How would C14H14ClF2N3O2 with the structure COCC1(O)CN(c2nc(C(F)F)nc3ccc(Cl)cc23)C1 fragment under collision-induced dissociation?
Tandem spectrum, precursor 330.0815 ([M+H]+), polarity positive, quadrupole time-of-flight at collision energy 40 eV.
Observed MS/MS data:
m/z	Abund %
163.0063	2.8
195.0134	3.3
207.0610	2.4
222.0239	35.4
230.0324	2.8
242.0302	100.0
256.0450	2.1
268.0439	6.4
270.0506	5.6
298.0563	3.3
330.0820	8.4
